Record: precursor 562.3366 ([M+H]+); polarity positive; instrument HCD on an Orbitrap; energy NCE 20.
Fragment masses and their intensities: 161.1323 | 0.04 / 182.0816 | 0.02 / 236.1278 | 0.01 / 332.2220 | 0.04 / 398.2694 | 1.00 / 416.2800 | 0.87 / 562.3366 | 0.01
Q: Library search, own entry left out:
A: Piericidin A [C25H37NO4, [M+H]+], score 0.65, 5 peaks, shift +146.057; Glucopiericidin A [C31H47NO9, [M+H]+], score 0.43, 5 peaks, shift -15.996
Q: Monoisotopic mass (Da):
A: 561.3302
Q: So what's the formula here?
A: C31H47NO8
Q: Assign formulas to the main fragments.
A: 416.2800 C25H38NO4+, 398.2694 C25H36NO3+, 332.2220 C20H30NO3+, 161.1323 C12H17+
Q: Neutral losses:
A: C6H10O4 (an anhydro-deoxyhexose) to 416.2800
Q: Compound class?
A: Lipids and lipid-like molecules > Prenol lipids > Sesquiterpenoids
Q: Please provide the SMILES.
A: COc1c(OC)nc(CC=C(C)CC=CC(C)=CC(C)C(O)C(C)=CC)c(C)c1OC1OC(C)C(O)C(O)C1O
Q: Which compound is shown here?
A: 3'-Deoxytalopiericidin A1
